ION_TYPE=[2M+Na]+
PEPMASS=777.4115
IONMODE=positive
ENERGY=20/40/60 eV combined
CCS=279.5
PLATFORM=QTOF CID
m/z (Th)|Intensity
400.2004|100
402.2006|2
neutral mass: 377.2115
formula: C20H28FN3O3
rdbe: 8
